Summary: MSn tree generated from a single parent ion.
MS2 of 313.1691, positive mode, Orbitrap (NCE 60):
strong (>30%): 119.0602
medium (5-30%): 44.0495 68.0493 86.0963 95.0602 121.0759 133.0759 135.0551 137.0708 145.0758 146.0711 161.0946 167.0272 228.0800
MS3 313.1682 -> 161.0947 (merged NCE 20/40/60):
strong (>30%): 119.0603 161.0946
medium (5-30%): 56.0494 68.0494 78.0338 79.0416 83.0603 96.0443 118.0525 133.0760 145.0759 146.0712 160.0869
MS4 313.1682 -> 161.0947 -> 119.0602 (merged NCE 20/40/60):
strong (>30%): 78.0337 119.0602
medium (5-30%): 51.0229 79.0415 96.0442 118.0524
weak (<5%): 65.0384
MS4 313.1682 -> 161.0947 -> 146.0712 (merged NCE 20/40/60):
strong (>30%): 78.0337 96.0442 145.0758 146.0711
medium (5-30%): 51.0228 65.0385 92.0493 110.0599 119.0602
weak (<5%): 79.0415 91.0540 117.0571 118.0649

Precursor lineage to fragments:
C14H25N4O2S+ -(C5H14NO2S)-> C9H11N3+ -(C2H4N)-> C7H7N2+
C14H25N4O2S+ -(C5H14NO2S)-> C9H11N3+ -(CH3)-> C8H8N3+
ADDUCT	[M+H]+
FORMULA	C14H24N4O2S
SMILES	CCNS(=O)(=O)c1cccnc1N1CCN(C(C)C)CC1
